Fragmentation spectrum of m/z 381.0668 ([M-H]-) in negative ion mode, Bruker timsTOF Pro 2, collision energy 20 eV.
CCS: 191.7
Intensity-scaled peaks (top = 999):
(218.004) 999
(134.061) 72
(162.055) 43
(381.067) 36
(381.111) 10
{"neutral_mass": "382.0754", "formula": "C17H19ClN2O4S", "fragments": "218.004 C8H9ClNO2S-, 162.055 C9H8NO2-, 134.061 C8H8NO-", "smiles": "COc1cccc(CNC(=O)c2cc(S(=O)(=O)N(C)C)ccc2Cl)c1"}
